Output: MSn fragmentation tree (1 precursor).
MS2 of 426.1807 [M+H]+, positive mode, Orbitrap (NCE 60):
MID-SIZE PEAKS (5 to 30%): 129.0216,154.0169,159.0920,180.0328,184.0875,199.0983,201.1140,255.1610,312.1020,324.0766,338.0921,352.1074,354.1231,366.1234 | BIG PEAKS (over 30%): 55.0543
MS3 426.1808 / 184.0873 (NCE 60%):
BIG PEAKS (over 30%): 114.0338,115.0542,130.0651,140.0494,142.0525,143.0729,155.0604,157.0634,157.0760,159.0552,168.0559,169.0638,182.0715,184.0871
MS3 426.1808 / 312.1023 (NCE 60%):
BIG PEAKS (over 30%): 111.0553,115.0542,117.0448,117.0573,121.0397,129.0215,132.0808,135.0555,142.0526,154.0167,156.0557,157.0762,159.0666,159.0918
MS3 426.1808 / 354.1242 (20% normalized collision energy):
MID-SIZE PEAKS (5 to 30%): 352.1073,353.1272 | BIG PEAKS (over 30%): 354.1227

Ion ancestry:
C21H25ClN7O+, minus C10H15ClN4O gives C11H10N3+
C21H25ClN7O+, minus C4H8O gives C17H17ClN7+
Chemical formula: C21H24ClN7O
Annotation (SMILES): CC(C)(O)CNc1ncc(-c2ccnc(Nc3ccnc(Cl)c3)n2)c(CC2CC2)n1
What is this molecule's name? Vps34-IN-1
